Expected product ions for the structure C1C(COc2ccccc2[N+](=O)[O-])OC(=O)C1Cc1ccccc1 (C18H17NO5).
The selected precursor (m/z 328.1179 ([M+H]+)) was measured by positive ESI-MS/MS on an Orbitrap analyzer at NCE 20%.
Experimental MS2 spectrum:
| m/z | rel. int. | ion |
|---|---|---|
| 145.065 | 999 | C10H9O+ |
| 143.085 | 452 | C11H11+ |
| 133.064 | 198 | C9H9O+ |
| 129.070 | 174 | C10H9+ |
| 171.081 | 171 | C12H11O+ |
| 122.023 | 158 | C6H4NO2+ |
| 189.091 | 142 | C12H13O2+ |
| 117.070 | 93 | C9H9+ |
| 91.054 | 64 | C7H7+ |
| 78.034 | 52 | C5H4N+ |
